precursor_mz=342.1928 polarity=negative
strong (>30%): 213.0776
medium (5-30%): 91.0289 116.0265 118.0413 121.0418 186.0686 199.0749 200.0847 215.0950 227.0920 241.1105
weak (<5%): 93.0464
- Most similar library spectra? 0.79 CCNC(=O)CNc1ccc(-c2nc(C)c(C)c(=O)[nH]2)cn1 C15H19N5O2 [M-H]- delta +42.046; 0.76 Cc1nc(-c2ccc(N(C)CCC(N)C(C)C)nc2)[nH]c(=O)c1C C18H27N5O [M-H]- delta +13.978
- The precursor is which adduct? [M-H]-
- Exact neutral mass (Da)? 343.2008
- Formula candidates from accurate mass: C10H29N7O4S (-0.3 ppm), C18H25N5O2 (-2.2 ppm), C15H31F2NO3S (+2.3 ppm), C11H30FN7S2 (+3.7 ppm), C12H27F2N5O4 (-8.8 ppm); 28 CHNOPSFCl formulas within 10 ppm
- Formula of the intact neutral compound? C18H25N5O2
- What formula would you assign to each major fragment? 227.0920 C12H11N4O-, 213.0776 C11H9N4O-, 91.0289 C5H3N2-
- SMILES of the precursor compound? CCc1cc(=O)[nH]c(-c2ccc(NCCNC(=O)C(C)(C)C)nc2)n1
- Instrument: Bruker timsTOF Pro 2
- CE: 60 eV
- CCS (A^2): 206.4
